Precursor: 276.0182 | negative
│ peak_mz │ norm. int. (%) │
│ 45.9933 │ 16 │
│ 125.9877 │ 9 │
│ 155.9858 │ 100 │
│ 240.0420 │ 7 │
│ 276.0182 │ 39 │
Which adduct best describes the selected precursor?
[M-H]-
Q: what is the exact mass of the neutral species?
277.0254
Formula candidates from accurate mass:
C12H8ClN3O3 (+0.2 ppm), C5H14Cl2N5O2P (-2.7 ppm), C9H9ClFN3O4 (-3.9 ppm); 22 CHNOPSFCl formulas within 5 ppm
Molecular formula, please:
C12H8ClN3O3
Write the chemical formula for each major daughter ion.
155.9858 C6H3ClNO2-, 125.9877 C6H3ClO-, 45.9933 NO2-
Assigned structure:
O=C(Nc1ccncc1)c1cc([N+](=O)[O-])ccc1Cl
Instrument:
Orbitrap ID-X, MSn scans merged into one pseudo-MS2
Collision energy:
stepped or merged NCE 20/30/40/60
